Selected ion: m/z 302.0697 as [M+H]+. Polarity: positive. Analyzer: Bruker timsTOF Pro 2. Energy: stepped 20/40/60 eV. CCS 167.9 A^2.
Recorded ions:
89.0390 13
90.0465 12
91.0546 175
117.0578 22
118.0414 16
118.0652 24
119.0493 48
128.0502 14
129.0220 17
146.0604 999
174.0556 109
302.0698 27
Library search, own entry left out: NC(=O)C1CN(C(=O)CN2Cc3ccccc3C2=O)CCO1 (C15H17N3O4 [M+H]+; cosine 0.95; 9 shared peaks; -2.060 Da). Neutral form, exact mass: 301.0618. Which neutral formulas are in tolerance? C10H15ClF3N3S (-1.0 ppm), C15H12ClN3O2 (+2.1 ppm), C11H18Cl2FNO3 (-7.8 ppm); 51 CHNOPSFCl formulas within 10 ppm. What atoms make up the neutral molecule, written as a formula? C15H12ClN3O2. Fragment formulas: 174.0556 C10H8NO2+; 146.0604 C9H8NO+; 119.0493 C8H7O+; 91.0546 C7H7+. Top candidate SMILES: O=C(CN1Cc2ccccc2C1=O)Nc1ccc(Cl)cn1.
